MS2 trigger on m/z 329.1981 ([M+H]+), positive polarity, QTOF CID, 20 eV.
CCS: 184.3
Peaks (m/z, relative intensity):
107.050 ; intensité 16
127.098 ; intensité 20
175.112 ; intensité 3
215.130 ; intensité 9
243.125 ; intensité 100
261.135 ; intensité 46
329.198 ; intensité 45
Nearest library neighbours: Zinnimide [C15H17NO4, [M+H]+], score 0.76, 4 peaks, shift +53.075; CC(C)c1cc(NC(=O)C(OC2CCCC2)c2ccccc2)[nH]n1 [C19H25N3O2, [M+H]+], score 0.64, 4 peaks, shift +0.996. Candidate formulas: C11H24N10S (+0.6 ppm), C15H25FN4O3 (-0.7 ppm), C18H24N4O2 (+2.7 ppm), C15H25F5N2 (-9.0 ppm); 29 CHNOPSFCl formulas within 10 ppm. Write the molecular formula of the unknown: C18H24N4O2. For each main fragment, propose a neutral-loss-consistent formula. 261.135 C13H17N4O2+, 243.125 C13H15N4O+, 215.130 C12H15N4+, 127.098 C5H11N4+, 107.050 C7H7O+. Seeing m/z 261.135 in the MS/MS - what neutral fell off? C5H8. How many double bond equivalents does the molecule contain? 9. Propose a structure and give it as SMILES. c1ccccc1C(OC1CCCC1)C(=O)NCc1nncn1CC.
